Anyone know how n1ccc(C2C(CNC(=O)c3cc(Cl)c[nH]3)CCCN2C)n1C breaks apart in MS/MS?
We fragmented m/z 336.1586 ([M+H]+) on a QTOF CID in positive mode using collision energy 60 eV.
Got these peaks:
medium (5-30%) | 82.0649 [C5H8N+]	94.0655 [C6H8N+]	96.0811 [C6H10N+]	99.9952 [C4H3ClN+]	133.0761 [C8H9N2+]	135.0920 [C8H11N2+]	161.1077 [C10H13N2+]
large (30-100%) | 95.0608 [C5H7N2+]	110.0968 [C7H12N+]	127.9900 [C5H3ClNO+]	149.1072 [C9H13N2+]
Ion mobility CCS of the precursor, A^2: 183.3
